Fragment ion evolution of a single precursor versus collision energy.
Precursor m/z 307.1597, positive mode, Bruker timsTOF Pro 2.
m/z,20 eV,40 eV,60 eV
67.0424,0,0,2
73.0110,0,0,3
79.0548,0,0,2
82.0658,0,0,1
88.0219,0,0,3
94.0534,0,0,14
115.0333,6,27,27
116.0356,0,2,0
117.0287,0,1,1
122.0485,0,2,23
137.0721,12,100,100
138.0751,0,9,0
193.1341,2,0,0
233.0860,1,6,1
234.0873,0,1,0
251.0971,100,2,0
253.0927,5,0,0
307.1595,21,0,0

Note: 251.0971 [C11H15N4OS+] is the top peak at low CE, replaced by 137.0721 [C7H9N2O+] once the energy is high.
Q: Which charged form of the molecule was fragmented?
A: [M+H]+
Q: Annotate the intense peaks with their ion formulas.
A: 251.0971 C11H15N4OS+; 137.0721 C7H9N2O+; 115.0333 C4H7N2S+
Q: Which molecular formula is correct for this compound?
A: C15H22N4OS
Q: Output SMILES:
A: Cc1csc(NC(=O)c2cc(C(C)C)n(C(C)(C)C)n2)n1
Q: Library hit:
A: 1-tert-butyl-N-(4-methyl-1,3-thiazol-2-yl)-5-(propan-2-yl)-1H-pyrazole-3-carboxamide
